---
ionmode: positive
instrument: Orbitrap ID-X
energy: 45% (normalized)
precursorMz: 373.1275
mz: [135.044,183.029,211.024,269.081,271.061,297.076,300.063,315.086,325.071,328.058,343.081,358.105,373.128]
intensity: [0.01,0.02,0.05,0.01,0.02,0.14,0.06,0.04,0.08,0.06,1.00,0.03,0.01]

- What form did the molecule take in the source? [M+H]+
- Based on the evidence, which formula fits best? C20H20O7
- Major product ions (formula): 343.081 C18H15O7+, 325.071 C18H13O6+, 315.086 C17H15O6+, 297.076 C17H13O5+
- Where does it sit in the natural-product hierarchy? Shikimates and Phenylpropanoids > Flavonoids > Flavones
- Top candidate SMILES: c1cc(OC)ccc1-c1cc(=O)c2c(OC)c(OC)c(OC)c(OC)c2o1
- Chemical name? Tangeretin
- Taxonomic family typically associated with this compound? Rutaceae
